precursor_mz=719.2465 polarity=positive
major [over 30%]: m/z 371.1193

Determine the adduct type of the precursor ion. [2M+Na]+
MolecularFormula: C13H24N4O3S2
Which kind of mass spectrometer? Bruker timsTOF Pro 2
Energy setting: stepped 20/40/60 eV
Collision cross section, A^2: 261.4
